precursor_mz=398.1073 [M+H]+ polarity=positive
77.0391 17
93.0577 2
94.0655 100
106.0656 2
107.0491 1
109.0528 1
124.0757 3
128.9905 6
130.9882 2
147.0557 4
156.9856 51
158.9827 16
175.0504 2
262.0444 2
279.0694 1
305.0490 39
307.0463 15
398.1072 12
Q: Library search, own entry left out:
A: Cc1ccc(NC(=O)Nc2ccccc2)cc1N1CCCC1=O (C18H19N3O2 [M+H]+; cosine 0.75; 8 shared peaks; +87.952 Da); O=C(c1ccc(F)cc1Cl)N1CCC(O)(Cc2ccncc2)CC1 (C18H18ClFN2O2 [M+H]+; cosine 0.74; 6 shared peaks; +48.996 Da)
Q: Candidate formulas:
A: C13H23F4NO4S2 (-1.1 ppm), C21H17ClFN3O2 (+1.7 ppm), C14H11F4N9O (-5.7 ppm), C15H16FN5O7 (-8.4 ppm), C17H12F5N5O (+9.6 ppm); 167 CHNOPSFCl formulas within 10 ppm
Q: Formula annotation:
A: C21H17ClFN3O2
Q: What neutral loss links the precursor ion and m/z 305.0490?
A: C6H7N
Q: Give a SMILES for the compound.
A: Cc1ccc(NC(=O)Nc2ccccc2)cc1NC(=O)c1ccc(F)cc1Cl
Q: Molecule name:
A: 2-chloro-4-fluoro-N-{2-methyl-5-[(phenylcarbamoyl)amino]phenyl}benzamide
Q: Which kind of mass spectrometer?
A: Bruker timsTOF Pro 2
Q: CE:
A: stepped 20/40/60 eV
Q: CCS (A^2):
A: 194.9
